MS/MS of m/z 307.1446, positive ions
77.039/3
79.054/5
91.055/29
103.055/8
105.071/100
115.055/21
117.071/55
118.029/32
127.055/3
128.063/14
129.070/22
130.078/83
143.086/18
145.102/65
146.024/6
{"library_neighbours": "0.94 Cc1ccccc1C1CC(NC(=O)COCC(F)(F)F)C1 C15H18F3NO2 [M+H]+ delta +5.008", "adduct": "[M+H]+", "candidate_formulas": "C19H18N2O2 (+1.6 ppm), C11H22F4N2OS (-5.1 ppm), C8H20F2N4O6 (+7.3 ppm), C13H23ClN2O4 (+8.8 ppm), C17H17F3N2 (+9.6 ppm); 33 CHNOPSFCl formulas within 10 ppm", "formula": "C19H18N2O2", "fragments": "145.102 C11H13+, 130.078 C10H10+, 118.029 C7H4NO+, 117.071 C9H9+, 105.071 C8H9+", "diagnostic_ions": "91.055 = benzyl/tropylium", "groups": "amide, benzene ring, pyridine, furan", "smiles": "Cc1ccccc1C1CC(NC(=O)c2nccc3occc23)C1", "instrument": "Bruker timsTOF Pro 2", "collision_energy": "40 eV", "ccs": "180.3"}
